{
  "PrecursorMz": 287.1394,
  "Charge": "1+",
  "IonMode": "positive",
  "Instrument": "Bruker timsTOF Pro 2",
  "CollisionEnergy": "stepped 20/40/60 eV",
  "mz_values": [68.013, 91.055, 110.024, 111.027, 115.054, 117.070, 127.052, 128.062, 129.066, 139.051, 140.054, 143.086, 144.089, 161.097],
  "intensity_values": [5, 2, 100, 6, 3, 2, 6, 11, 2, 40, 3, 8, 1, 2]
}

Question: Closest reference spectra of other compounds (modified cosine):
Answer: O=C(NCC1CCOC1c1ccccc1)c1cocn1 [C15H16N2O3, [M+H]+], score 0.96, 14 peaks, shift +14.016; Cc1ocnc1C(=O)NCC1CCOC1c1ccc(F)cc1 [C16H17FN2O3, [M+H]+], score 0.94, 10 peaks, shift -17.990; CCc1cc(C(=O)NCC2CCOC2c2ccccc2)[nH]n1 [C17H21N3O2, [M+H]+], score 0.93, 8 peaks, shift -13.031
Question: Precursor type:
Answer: [M+H]+
Question: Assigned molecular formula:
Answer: C16H18N2O3
Question: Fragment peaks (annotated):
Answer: 143.086 C11H11+; 139.051 C6H7N2O2+; 128.062 C10H8+; 127.052 C5H7N2O2+; 110.024 C5H4NO2+
Question: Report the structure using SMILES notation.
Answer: Cc1ocnc1C(=O)NCC1CCOC1c1ccccc1
Question: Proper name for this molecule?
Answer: 5-methyl-N-{[(2R,3S)-2-phenyloxolan-3-yl]methyl}-1,3-oxazole-4-carboxamide
